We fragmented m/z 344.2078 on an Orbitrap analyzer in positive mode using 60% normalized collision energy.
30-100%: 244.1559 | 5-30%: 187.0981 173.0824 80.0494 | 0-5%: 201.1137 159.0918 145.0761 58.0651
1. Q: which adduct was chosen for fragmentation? [M+H]+
2. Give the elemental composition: C18H25N5O2
3. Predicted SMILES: C1CCN(C(=O)OC(C)(C)C)CCN1c1cc(-c2ccncc2)[nH]n1
